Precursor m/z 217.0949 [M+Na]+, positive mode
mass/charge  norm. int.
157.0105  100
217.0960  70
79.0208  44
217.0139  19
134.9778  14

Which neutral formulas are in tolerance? C10H14N2O2 (+0.8 ppm)
What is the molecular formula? C10H14N2O2
Elemental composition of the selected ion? C10H14N2NaO2+
Which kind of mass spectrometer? Orbitrap ID-X
Which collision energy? NCE 20%
